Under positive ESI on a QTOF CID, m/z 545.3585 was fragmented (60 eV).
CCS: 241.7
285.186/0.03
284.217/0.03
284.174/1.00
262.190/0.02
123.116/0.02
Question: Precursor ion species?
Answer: [2M+Na]+
Question: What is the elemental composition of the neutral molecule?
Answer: C15H23N3O
Question: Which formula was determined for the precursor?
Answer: C30H46N6NaO2+
Question: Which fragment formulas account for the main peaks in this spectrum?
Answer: 284.174 C15H23N3NaO+
Question: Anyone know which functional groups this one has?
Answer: amide, pyrimidine, long alkyl chain
Question: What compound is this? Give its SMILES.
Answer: c1cc(C(=O)N(C)C2CCCCCCC2)nc(C)n1
